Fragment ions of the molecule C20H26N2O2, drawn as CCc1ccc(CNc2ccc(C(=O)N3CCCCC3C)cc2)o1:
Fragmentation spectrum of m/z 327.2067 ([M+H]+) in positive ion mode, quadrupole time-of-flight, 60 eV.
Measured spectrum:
65.0386: 3 | 77.0388: 2 | 79.0543: 7 | 81.0699: 4 | 91.0425: 2 | 92.0501: 18 | 94.0417: 10 | 98.0970: 3 | 109.0654: 100 | 119.0369: 6 | 120.0450: 29
CCS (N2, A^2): 189.2
